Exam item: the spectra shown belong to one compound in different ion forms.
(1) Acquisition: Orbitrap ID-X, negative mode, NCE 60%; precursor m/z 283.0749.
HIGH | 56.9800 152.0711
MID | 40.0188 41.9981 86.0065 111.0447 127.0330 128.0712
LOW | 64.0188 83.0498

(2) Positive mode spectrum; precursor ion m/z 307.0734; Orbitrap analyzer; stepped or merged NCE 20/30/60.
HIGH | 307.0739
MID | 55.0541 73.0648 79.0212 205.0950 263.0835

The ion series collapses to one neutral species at 284.0822 from 283.0749 as [M-H]-; 284.0842 from 307.0734 as [M+Na]+.
1. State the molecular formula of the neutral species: C12H16N2O4S
2. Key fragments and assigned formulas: from the [M+Na]+ precursor, 263.0835 C11H16N2NaO2S+; 73.0648 C4H9O+; 55.0541 C4H7+
3. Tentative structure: O=C(O)c1csc(CCNC(=O)C2CCCCO2)n1
